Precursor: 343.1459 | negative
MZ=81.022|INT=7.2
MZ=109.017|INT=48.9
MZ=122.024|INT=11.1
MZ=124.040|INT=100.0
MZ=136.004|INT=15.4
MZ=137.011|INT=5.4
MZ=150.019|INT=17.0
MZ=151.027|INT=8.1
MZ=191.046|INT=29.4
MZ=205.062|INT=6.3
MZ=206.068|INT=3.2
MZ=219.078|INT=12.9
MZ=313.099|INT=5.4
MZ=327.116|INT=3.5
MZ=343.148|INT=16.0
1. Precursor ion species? [M-H]-
2. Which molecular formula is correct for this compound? C19H21FN2O3
3. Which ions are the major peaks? 191.046 C9H7N2O3-; 124.040 C6H6NO2-; 109.017 C5H3NO2-
4. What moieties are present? amide; methoxy; benzene ring; pyridine; aryl fluoride
5. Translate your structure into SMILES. COc1cc(=O)[nH]cc1C(=O)NC1(C(C)(C)c2ccc(F)cc2)CC1
6. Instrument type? Bruker timsTOF Pro 2
7. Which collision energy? 40 eV
8. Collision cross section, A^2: 187.0
